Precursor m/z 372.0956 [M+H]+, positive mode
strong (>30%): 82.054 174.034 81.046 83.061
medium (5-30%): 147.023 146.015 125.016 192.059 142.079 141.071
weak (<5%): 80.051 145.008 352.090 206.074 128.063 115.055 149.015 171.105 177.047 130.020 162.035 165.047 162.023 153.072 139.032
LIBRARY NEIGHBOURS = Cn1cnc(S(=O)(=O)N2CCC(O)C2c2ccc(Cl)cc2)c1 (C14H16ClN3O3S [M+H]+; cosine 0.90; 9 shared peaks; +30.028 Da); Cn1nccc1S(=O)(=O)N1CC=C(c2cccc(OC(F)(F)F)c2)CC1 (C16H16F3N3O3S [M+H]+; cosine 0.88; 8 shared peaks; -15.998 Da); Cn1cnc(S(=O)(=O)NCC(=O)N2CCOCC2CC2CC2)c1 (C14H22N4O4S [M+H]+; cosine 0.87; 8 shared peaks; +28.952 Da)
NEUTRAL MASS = 371.0871
FORMULA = C16H19ClFN3O2S
FRAGMENTS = 352.090 C16H19ClN3O2S+, 125.016 C7H6Cl+, 83.061 C4H7N2+, 82.054 C4H6N2+
SMILES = Cn1cnc(S(=O)(=O)N2CCC(F)(Cc3ccc(Cl)cc3)CC2)c1
INSTRUMENT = Bruker timsTOF Pro 2
COLLISION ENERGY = 60 eV
CCS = 178.2
